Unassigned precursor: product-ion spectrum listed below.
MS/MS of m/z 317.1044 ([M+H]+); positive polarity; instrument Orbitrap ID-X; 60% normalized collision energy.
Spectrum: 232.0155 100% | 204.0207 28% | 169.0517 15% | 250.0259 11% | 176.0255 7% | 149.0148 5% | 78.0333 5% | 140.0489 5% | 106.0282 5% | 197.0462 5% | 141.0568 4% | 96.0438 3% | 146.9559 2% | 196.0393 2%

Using [M+H]+, the arithmetic 317.1044 - 1.0073 gives 316.0971 Da for M.
Mass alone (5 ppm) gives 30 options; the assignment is C17H17ClN2O2, error -2.3 ppm, RDBE 10.
Main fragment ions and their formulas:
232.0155 C12H7ClNO2+, loss of piperidine (C5H11N)
204.0207 C11H7ClNO+, loss of C6H11NO
176.0255 C10H7ClN+, loss of C7H11NO2
141.0568 C10H7N+, loss of C7H11ClNO2
140.0489 C10H6N+, loss of C7H12ClNO2
106.0282 C6H4NO+, loss of C11H14ClNO
96.0438 C5H6NO+, loss of C12H12ClNO
78.0333 C5H4N+, loss of C12H14ClNO2
Here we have 2-(2-chlorophenoxy)-3-(1-piperidinylcarbonyl)pyridine, C17H17ClN2O2, whose SMILES is O=C(c1cccnc1Oc1ccccc1Cl)N1CCCCC1.
Isomers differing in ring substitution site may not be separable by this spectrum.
